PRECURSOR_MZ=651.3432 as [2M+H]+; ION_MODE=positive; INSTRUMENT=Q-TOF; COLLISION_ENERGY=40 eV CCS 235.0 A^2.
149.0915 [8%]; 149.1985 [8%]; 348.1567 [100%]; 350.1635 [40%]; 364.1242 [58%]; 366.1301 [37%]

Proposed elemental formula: C20H23NO3
